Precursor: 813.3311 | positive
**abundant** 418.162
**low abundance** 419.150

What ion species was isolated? [2M+Na]+. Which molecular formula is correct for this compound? C19H21N7O3. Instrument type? Bruker timsTOF Pro 2. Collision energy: 20 eV. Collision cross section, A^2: 272.0.
